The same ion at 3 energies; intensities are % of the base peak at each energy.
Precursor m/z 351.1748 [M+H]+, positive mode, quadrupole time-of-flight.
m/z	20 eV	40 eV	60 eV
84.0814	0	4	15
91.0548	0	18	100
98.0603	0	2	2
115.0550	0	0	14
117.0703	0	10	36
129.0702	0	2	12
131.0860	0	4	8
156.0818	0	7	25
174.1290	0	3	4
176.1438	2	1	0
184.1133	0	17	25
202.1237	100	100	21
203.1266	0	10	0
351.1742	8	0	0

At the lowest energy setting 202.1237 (C13H16NO+) is the base peak; at the highest, 91.0548 (C7H7+) is.
Assigned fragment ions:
202.1237 C13H16NO+; 184.1133 C13H14N+; 156.0818 C11H10N+; 129.0702 C10H9+; 117.0703 C9H9+; 115.0550 C9H7+; 91.0548 C7H7+; 84.0814 C5H10N+
Neutral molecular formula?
C18H26N2O3S
Identify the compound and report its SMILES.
O=C(NC1CCCS(=O)(=O)C1)N1CCCCC1Cc1ccccc1
